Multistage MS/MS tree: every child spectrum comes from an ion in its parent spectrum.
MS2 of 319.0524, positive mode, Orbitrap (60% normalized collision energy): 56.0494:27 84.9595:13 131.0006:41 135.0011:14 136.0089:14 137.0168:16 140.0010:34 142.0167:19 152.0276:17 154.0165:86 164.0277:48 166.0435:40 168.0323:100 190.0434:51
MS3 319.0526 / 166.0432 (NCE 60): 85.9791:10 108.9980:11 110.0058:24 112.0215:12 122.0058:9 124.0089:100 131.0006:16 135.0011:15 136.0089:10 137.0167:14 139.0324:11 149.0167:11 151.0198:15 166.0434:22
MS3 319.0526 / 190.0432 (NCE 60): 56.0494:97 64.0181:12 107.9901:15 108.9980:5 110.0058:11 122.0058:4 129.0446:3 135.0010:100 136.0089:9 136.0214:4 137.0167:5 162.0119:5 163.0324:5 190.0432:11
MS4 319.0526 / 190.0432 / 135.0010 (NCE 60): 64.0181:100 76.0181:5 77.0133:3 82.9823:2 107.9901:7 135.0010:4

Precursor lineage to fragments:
C13H12ClN6S+, minus C6H4ClN3 gives C7H8N3S+
C13H12ClN6S+, minus C4H4ClN3 gives C9H8N3S+, minus C3H5N gives C6H3N2S+
{"adduct": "[M+H]+", "formula": "C13H11ClN6S", "smiles": "n1cnc(N2CC(Nc3ncc(Cl)cn3)C2)c2sccc12", "name": "5-chloro-N-(1-{thieno[3,2-d]pyrimidin-4-yl}azetidin-3-yl)pyrimidin-2-amine"}
